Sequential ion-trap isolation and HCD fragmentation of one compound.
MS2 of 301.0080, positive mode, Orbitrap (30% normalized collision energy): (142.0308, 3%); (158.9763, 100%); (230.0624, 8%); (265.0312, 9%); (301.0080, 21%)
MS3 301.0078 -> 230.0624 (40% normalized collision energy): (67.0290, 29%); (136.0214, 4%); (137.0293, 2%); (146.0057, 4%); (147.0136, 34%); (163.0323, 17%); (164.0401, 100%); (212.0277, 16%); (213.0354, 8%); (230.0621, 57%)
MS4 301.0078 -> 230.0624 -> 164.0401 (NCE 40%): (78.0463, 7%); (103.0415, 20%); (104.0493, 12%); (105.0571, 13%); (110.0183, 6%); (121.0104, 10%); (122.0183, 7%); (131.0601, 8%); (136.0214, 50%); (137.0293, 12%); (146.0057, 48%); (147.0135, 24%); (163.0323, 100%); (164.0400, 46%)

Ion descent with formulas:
C11H11Cl2N4S+ -(Cl2H)-> C11H10N4S+
{"adduct": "[M+H]+", "formula": "C11H10Cl2N4S", "smiles": "Nc1cc(N)nc(SCc2ccc(Cl)c(Cl)c2)n1"}
